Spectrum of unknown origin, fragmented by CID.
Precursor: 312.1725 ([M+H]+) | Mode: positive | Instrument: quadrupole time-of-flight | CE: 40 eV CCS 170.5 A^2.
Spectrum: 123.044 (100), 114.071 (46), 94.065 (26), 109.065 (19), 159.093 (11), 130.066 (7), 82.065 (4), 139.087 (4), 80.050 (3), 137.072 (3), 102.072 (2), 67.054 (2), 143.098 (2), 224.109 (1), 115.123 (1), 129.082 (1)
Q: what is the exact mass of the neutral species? 311.1645. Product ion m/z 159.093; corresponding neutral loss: C8H11NO2. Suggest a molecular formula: C15H22FN3O3. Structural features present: amide, tertiary amine, pyrrolidine, furan. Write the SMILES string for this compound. NC(=O)CN1CC(F)CC1CN(C)C(=O)c1oc(C)cc1C.
